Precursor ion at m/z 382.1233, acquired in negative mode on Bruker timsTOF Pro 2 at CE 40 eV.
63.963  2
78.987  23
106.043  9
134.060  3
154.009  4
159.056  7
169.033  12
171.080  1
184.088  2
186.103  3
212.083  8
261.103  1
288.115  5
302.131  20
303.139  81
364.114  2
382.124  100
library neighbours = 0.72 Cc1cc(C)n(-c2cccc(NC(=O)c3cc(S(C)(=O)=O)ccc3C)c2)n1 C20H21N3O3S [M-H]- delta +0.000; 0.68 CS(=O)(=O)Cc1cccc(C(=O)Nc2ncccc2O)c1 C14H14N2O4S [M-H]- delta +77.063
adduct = [M-H]-
formula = C20H21N3O3S
fragments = 303.139 C19H17N3O-; 302.131 C19H16N3O-; 288.115 C18H14N3O-; 212.083 C12H10N3O-; 169.033 C8H9O2S-; 134.060 C8H8NO-; 106.043 C5H4N3-; 78.987 CH3O2S-
smiles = Cc1ccccc1-c1cc(NC(=O)c2ccc(C)c(S(C)(=O)=O)c2)n(C)n1
